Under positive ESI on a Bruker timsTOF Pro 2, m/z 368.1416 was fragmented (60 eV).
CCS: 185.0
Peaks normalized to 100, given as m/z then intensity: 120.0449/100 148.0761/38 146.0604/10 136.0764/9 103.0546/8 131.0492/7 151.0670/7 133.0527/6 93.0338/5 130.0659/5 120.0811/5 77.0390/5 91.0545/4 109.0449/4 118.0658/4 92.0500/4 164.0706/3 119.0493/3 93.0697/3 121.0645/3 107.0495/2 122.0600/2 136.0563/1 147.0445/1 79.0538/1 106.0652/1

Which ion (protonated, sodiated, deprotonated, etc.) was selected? [M+H]+. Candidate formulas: C20H18FN3O3 (+3.0 ppm), C12H23ClFN7OS (-3.8 ppm), C15H16F3N7O (-6.9 ppm); 90 CHNOPSFCl formulas within 10 ppm. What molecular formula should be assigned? C20H18FN3O3. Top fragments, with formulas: 148.0761 C9H10NO+; 146.0604 C9H8NO+; 120.0449 C7H6NO+. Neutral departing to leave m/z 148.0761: C11H9FN2O2. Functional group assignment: lactam; benzene ring; aryl fluoride. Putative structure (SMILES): Cc1ccc(-c2noc(CCN3C(=O)C(C)Oc4ccccc43)n2)cc1F.
